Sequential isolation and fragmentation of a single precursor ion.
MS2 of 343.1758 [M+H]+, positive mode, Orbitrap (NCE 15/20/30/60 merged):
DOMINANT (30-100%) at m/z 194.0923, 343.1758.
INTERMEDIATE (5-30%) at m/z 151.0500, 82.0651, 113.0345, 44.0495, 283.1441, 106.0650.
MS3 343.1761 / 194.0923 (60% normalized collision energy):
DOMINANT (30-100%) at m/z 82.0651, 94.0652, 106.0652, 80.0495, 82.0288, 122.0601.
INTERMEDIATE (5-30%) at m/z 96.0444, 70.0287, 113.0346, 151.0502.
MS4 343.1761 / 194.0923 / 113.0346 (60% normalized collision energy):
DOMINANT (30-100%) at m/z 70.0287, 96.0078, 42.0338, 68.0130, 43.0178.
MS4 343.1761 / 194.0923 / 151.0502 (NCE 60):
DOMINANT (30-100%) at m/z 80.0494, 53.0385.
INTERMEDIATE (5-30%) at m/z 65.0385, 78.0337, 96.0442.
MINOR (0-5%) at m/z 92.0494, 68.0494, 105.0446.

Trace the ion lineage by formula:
C18H23N4O3+, minus C9H11NO gives C9H12N3O2+, minus C5H7N gives C4H5N2O2+
C18H23N4O3+, minus C9H11NO gives C9H12N3O2+, minus C2H5N gives C7H7N2O2+
- Provide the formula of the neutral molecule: C18H22N4O3
- Structure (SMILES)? Cc1cc(C)cc(NC(=O)CN2CCC(c3cc(=O)[nH]c(=O)[nH]3)C2)c1
